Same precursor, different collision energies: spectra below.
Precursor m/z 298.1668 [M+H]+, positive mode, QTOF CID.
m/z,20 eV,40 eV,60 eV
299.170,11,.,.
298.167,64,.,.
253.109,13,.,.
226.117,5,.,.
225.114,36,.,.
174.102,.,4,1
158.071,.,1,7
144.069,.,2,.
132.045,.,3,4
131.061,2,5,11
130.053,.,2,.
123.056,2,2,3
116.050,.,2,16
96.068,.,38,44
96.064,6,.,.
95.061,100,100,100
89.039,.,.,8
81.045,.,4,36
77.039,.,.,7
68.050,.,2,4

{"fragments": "253.109 C14H13N4O+, 225.114 C13H13N4+, 131.061 C8H7N2+, 116.050 C8H6N+, 96.068 C5H8N2+, 95.061 C5H7N2+, 81.045 C4H5N2+", "formula": "C16H19N5O", "smiles": "Cc1nccn1Cc1nc(-c2ccc(CN(C)C)cc2)no1"}
